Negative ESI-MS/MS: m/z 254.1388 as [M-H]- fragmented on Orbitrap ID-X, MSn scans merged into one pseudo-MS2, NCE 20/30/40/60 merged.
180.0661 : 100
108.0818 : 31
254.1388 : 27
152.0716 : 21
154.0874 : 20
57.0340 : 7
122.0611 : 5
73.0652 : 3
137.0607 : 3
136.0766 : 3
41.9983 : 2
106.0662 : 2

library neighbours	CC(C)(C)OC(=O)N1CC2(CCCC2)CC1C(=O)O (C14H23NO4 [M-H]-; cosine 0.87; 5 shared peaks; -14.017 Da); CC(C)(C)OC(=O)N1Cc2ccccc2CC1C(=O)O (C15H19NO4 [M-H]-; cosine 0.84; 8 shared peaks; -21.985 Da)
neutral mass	255.1471
candidate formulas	C7H22N5O3P (+0.2 ppm), C8H22ClN5O2 (-0.5 ppm), C14H22FNS (+1.5 ppm), C11H23F2NOS (-3.0 ppm), C13H21NO4 (-3.8 ppm)
formula	C13H21NO4
smiles	CC(C)(C)OC(=O)N1CCC2(CC2)CC1C(=O)O
